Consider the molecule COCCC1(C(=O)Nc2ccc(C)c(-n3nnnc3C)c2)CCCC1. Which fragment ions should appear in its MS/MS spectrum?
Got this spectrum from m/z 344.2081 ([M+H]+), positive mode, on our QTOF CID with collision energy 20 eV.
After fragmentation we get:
strong (30-100%): [95.086 [C7H11+]; 284.176; 344.208 [C18H26N5O2+]]
medium (5-30%): [172.088; 127.112 [C8H15O+]; 301.190]
weak (0-5%): [155.107 [C9H15O2+]; 162.103; 174.101; 173.072; 188.082; 67.054 [C5H7+]; 160.088; 316.201]
CCS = 190.8
